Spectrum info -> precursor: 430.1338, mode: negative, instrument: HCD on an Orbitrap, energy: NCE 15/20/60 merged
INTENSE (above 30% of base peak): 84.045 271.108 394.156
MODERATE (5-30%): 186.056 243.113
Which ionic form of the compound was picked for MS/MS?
[M+Cl]-
Which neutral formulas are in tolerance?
C14H23F6N3O3 (+0.1 ppm), C22H22FN3O3 (-0.3 ppm), C17H23ClFN7O (+1.9 ppm), C12H28F3N5O2S2 (+1.9 ppm), C16H28Cl2FN5O (-2.8 ppm); 49 CHNOPSFCl formulas within 5 ppm
State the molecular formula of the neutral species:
C22H22FN3O3
Which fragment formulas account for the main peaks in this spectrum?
394.156 C22H21FN3O3-, 271.108 C15H15N2O3-, 243.113 C14H15N2O2-, 186.056 C11H8NO2-, 84.045 C4H6NO-
Structural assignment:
O=C(Nc1ccc(CN2CCCC2=O)cc1)C1CC(=O)N(c2ccccc2F)C1
